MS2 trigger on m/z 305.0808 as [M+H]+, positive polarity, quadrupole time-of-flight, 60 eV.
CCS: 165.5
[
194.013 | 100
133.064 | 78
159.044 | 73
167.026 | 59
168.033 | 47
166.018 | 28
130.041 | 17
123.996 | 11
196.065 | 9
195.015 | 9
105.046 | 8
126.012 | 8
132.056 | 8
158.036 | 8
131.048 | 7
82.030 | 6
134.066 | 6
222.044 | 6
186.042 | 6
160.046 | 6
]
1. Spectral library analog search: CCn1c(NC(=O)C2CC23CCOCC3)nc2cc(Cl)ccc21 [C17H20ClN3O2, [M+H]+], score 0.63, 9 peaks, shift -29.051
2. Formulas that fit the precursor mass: C11H16N2O6S (+2.0 ppm), C14H13ClN4O2 (+2.7 ppm), C9H13ClF4N4O (+7.0 ppm), C17H11F3O2 (+7.9 ppm); 68 CHNOPSFCl formulas within 10 ppm
3. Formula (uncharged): C14H13ClN4O2
4. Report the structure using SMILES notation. CCn1c(NC(=O)Cc2ccon2)nc2cc(Cl)ccc21
